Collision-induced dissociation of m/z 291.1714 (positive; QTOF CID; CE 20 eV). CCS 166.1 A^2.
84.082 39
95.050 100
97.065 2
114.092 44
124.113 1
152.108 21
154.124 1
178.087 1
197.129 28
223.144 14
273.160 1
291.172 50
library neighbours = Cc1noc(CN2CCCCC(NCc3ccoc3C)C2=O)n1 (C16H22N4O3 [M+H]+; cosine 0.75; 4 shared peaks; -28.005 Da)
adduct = [M+H]+
neutral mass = 290.1630
formula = C16H22N2O3
fragments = 223.144 C12H19N2O2+; 197.129 C10H17N2O2+; 152.108 C9H14NO+; 114.092 C6H12NO+; 95.050 C6H7O+; 84.082 C5H10N+
smiles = CC(c1ccco1)N(C(=O)NC1CC2CCC1O2)C1CC1
